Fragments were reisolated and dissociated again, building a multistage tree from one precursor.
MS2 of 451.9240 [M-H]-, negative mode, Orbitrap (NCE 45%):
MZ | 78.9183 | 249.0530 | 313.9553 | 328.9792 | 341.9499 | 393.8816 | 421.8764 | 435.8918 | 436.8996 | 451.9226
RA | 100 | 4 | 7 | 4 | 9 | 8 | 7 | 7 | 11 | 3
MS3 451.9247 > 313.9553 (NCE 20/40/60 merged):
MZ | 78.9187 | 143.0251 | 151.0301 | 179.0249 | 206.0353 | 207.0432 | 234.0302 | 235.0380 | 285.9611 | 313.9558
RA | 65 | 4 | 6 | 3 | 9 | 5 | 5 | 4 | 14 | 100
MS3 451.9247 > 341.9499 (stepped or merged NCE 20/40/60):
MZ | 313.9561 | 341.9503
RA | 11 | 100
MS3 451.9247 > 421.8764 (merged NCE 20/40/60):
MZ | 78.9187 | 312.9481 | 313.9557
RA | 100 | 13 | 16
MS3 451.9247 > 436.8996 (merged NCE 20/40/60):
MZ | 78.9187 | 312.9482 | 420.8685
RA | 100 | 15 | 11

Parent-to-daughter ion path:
C16H12Br2N3O3- -(C2H6)-> C14H6Br2N3O3-
C16H12Br2N3O3- -(CH3)-> C15H9Br2N3O3-
{"formula": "C16H13Br2N3O3", "class": "Organoheterocyclic compounds > Diazanaphthalenes > Benzodiazines", "smiles": "COc1cc2ncnc(Nc3cc(Br)c(O)c(Br)c3)c2cc1OC", "name": "WHI-P97"}
